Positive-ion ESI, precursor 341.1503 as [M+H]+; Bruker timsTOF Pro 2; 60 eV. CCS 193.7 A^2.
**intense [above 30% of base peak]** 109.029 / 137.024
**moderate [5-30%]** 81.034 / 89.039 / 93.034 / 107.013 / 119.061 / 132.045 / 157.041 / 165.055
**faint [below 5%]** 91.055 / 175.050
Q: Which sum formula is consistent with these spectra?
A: C19H20N2O4
Q: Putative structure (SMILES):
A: CCOc1ccc(C(=O)Nc2ccc3c(c2)C(=O)NC3)cc1OCC
Q: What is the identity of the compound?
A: 3,4-diethoxy-N-(3-oxo-2,3-dihydro-1H-isoindol-5-yl)benzamide
